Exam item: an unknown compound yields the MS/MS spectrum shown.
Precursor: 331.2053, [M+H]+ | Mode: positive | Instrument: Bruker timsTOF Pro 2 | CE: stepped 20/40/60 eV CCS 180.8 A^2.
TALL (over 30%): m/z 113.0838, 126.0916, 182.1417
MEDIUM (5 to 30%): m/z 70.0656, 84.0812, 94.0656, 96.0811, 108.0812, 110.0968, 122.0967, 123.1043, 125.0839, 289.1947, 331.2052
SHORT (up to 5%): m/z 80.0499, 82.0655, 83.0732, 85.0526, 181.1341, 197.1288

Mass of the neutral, [M+H]+ basis: 331.2053 - 1.0073 = 330.1980 Da
Accurate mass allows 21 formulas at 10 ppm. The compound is C16H30N2O3S (+0.9 ppm, 3 rings plus double bonds).
Taking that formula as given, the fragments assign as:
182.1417 C10H18N2O+, loss of C6H13O2S
126.0916 C7H12NO+, loss of C9H19NO2S
123.1043 C8H13N+, loss of C8H18NO3S
122.0967 C8H12N+, loss of C8H19NO3S
113.0838 C6H11NO+, loss of C10H20NO2S
110.0968 C7H12N+, loss of C9H19NO3S
94.0656 C6H8N+, loss of C10H23NO3S
84.0812 C5H10N+, loss of C11H21NO3S
70.0656 C4H8N+, loss of C12H23NO3S; pyrrolinium (proline/pyrrolidine immonium)
Cleavage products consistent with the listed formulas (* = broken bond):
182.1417 *N1CCCC1CN(C(C)=O)C1CC1
126.0916 *C(*)CN(C(C)=O)C1CC1
113.0838 *CN(C(C)=O)C1CC1
84.0812 *CC1CCCN1*
Candidate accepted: CC(=O)N(CC1CCCN1S(=O)(=O)CCC(C)(C)C)C1CC1, C16H30N2O3S.
